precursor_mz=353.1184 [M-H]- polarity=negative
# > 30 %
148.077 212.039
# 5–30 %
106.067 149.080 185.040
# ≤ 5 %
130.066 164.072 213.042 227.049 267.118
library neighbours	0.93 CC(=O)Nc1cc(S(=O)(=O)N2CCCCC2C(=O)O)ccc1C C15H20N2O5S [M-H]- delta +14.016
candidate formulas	C24H18O3 (+0.2 ppm), C16H22N2O5S (+2.1 ppm), C19H19ClN4O (+2.6 ppm), C21H22O3S (-9.3 ppm); 89 CHNOPSFCl formulas within 10 ppm
formula	C16H22N2O5S
smiles	CCC1(C(=O)O)CCCN1S(=O)(=O)c1ccc(C)c(NC(C)=O)c1
instrument	Bruker timsTOF Pro 2
collision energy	40 eV
ccs	176.3
